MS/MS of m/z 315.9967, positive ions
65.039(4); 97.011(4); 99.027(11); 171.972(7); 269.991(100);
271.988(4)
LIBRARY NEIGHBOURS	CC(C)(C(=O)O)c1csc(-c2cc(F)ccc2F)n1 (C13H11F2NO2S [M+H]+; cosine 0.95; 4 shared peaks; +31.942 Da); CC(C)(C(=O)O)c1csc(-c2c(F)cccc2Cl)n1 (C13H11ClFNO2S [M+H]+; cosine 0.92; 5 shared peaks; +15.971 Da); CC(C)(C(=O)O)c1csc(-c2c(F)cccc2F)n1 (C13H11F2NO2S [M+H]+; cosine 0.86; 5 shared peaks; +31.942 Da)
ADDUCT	[M+H]+
NEUTRAL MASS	314.9888
FORMULA	C13H11Cl2NO2S
NEUTRAL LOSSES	CH2O2 (formic acid (or H2O + CO)) to 269.991
RDBE	8
SMILES	CC(C)(C(=O)O)c1csc(-c2c(Cl)cccc2Cl)n1
INSTRUMENT	Bruker timsTOF Pro 2
COLLISION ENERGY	40 eV
CCS	162.9
